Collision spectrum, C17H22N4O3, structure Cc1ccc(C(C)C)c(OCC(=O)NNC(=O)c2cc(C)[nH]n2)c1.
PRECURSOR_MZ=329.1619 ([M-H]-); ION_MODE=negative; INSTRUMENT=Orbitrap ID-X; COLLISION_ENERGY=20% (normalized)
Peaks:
81.045	21% = C4H5N2-
123.056	32%
139.062	6% = C5H7N4O-
149.096	18% = C10H13O-
179.057	18% = C7H7N4O2-
329.161	100% = C17H21N4O3-
